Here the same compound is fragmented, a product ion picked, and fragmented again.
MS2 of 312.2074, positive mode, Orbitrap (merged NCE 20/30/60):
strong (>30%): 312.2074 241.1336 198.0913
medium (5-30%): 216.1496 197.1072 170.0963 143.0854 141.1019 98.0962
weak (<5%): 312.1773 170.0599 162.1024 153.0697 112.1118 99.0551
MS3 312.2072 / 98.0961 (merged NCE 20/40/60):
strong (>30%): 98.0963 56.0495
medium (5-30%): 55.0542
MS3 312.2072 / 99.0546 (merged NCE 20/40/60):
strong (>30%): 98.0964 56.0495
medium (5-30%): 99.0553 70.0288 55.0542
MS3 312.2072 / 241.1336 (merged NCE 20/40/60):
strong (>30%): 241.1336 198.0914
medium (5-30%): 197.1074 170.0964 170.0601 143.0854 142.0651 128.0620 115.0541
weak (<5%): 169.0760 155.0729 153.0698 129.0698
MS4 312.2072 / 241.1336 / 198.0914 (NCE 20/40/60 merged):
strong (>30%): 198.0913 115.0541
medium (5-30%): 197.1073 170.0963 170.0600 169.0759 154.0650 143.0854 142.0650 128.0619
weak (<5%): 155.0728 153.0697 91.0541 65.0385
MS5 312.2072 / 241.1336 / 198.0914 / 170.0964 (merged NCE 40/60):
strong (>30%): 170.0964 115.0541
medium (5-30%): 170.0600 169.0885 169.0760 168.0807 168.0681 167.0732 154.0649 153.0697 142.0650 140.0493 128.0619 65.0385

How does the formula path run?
C19H26N3O+, minus C13H14N2O gives C6H12N+
C19H26N3O+, minus C15H19N gives C4H7N2O+
C19H26N3O+, minus C4H9N gives C15H17N2O+, minus C2H5N gives C13H12NO+, minus CO gives C12H12N+
Q: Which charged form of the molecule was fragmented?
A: [M+H]+
Q: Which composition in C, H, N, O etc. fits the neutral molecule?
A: C19H25N3O
Q: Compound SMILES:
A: CCn1cc(-c2ccccc2)cc1C(=O)NCCN1CCCC1
Q: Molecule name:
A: 1-ETHYL-4-PHENYL-N-[2-(PYRROLIDIN-1-YL)ETHYL]-1H-PYRROLE-2-CARBOXAMIDE
